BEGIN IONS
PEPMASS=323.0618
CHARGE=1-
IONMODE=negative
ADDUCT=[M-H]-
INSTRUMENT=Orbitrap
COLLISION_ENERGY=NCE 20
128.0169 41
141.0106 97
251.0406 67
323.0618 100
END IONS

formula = C15H17ClN2O2S
fragments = 251.0406 C12H12ClN2S-; 141.0106 C7H6ClO-
name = 2-(4-chloro-2-methylphenoxy)-N-(4,5-dimethyl-1,3-thiazol-2-yl)propanamide
smiles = c1c(Cl)ccc(OC(C)C(=O)Nc2nc(C)c(C)s2)c1C
